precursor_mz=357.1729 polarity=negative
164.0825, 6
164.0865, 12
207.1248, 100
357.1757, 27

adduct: [M-H]-
neutral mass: 358.1805
formula: C19H23FN4O2
fragments: 207.1248 C10H15N4O-; 164.0865 C10H11FN-; 164.0825 C8H10N3O-
rdbe: 10
name: 1-{3-[2-(dimethylamino)-6-hydroxypyrimidin-4-yl]pyrrolidin-1-yl}-2-(2-fluoro-5-methylphenyl)ethan-1-one
smiles: Cc1ccc(F)c(CC(=O)N2CCC(c3cc(O)nc(N(C)C)n3)C2)c1
instrument: Bruker timsTOF Pro 2
collision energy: 20/40/60 eV combined
ccs: 256.8
